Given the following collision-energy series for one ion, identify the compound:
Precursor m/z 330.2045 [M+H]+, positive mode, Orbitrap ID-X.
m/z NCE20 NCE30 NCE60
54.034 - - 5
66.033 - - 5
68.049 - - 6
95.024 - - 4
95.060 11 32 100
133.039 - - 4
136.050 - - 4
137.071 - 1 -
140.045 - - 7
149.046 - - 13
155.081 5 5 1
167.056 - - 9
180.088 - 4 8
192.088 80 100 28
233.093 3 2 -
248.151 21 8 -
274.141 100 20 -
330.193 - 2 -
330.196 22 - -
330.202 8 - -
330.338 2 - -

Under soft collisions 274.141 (C12H16N7O+) leads; under hard collisions 95.060 (C5H7N2+) leads.
Q: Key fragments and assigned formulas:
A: 274.141 C12H16N7O+, 248.151 C12H18N5O+, 192.088 C8H10N5O+, 149.046 C6H5N4O+, 95.060 C5H7N2+
Q: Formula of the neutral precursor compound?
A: C16H23N7O
Q: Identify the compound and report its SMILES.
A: COc1nc(N(C)Cc2cnn(C)c2)nc2c1cnn2C(C)(C)C
